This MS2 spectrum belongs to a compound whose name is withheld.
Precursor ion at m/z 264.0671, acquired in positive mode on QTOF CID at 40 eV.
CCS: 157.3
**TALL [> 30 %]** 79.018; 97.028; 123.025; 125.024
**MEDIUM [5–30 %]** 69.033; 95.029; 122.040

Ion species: [M+H]+
Fragment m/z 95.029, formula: C6H4F+
Which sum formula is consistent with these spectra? C13H10FNO4
Q: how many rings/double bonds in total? 9
Functional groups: carboxylic acid, amide, benzene ring, furan, aryl fluoride
Tentative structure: O=C(NCc1ccc(C(=O)O)o1)c1ccc(F)cc1
Identified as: 5-{[(4-fluorophenyl)formamido]methyl}furan-2-carboxylic acid
